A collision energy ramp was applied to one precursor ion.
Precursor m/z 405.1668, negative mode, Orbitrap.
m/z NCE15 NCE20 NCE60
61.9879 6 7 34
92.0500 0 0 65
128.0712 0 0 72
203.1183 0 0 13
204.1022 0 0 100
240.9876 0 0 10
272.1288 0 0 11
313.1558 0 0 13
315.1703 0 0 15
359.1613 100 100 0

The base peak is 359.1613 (C19H23N2O5-) when the collision energy is low and 204.1022 (C12H14NO2-) when it is high.
Q: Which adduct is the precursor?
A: [M+HCOO]-
Q: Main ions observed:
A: 359.1613 C19H23N2O5-; 315.1703 C18H23N2O3-; 313.1558 C18H21N2O3-; 272.1288 C16H18NO3-; 204.1022 C12H14NO2-; 203.1183 C12H15N2O-; 128.0712 C6H10NO2-; 92.0500 C6H6N-
Q: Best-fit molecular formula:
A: C19H24N2O5
Q: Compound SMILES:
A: O=C(O)C1CCN(C(=O)c2ccc(NC(=O)C3CCCOC3)cc2)CC1
